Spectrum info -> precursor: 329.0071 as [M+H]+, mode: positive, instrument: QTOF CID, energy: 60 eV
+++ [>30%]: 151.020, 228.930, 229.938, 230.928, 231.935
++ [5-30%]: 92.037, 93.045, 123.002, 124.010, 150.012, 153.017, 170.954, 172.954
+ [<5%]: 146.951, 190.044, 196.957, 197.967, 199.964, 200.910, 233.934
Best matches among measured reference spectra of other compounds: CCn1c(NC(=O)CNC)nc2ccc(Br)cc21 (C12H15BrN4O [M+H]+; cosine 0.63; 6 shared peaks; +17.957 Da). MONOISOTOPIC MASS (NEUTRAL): 327.9993. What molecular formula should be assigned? C11H13BrN4OS. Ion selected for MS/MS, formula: C11H14BrN4OS+. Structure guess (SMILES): CC(C)C(Sc1nc2cc(Br)cnc2[nH]1)C(N)=O. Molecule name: 2-({6-bromo-3H-imidazo[4,5-b]pyridin-2-yl}sulfanyl)-3-methylbutanamide.
